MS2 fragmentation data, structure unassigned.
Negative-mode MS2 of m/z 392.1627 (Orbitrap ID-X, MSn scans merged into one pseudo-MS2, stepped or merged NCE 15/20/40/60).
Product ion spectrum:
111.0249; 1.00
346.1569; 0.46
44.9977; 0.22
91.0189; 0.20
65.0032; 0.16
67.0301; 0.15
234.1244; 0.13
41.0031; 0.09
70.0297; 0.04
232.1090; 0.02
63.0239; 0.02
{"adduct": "[M+HCOO]-", "formula": "C18H22FN3O3", "smiles": "n1(CC2CC(O)C(NC(=O)CCOc3ccccc3F)C2)ccnc1"}
